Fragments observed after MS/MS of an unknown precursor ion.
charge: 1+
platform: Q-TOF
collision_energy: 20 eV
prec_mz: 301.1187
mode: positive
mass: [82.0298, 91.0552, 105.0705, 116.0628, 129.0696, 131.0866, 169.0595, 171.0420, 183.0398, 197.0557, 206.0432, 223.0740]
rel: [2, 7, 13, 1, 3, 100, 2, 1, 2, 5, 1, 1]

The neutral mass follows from [M+H]+ as 301.1187 - 1.0073 = 300.1114 Da.
With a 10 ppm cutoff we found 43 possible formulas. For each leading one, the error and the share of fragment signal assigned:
C16H16N2O4 +1.4 ppm, 100%
C13H17FN2O5 -2.4 ppm, 99%
C11H17ClN6O2 +4.2 ppm, 99%
C10H17N6O3P +4.8 ppm, 99%
Equal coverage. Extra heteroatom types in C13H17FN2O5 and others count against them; C16H16N2O4 stands (+1.4 ppm, RDBE 10).
Diagnostic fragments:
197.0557 C8H9N2O4+, loss of C8H8
131.0866 C10H11+, loss of C6H6N2O4
129.0696 C10H9+, loss of C6H8N2O4
105.0705 C8H9+, loss of C8H8N2O4
91.0552 C7H7+, loss of C9H10N2O4; benzyl/tropylium
Which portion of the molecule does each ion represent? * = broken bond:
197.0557 *CC(*)NC(=O)c1cc(C(=O)OC)no1
131.0866 *C1CCC1c1ccccc1
129.0696 *C1CCC1c1ccccc1
105.0705 *CC(*)c1ccccc1
Pretty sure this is COC(=O)c1cc(C(=O)NC2CCC2c2ccccc2)on1 - formula checks out as C16H16N2O4.
Alternative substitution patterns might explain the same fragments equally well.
